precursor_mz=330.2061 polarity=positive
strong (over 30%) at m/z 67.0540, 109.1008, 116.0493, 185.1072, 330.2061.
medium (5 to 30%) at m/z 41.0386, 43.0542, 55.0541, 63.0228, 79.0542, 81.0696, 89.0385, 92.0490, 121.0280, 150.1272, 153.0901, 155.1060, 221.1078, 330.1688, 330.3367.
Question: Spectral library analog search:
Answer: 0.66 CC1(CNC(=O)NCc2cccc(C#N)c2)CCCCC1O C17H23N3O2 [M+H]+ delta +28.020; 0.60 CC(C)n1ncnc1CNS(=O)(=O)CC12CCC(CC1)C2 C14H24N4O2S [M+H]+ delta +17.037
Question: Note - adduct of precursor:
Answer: [M+H]+
Question: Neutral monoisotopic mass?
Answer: 329.1991
Question: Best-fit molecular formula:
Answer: C20H27NO3
Question: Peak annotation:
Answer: 116.0493 C8H6N+, 109.1008 C8H13+, 92.0490 C6H6N+, 89.0385 C7H5+, 81.0696 C6H9+, 67.0540 C5H7+, 55.0541 C4H7+, 41.0386 C3H5+
Question: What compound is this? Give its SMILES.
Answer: C(CC)Cc1ccc(NC(=O)C23CCC(C)(C(=O)O2)C3(C)C)cc1
Question: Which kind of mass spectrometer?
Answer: Orbitrap ID-X, MSn scans merged into one pseudo-MS2
Question: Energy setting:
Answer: merged NCE 20/30/40/60
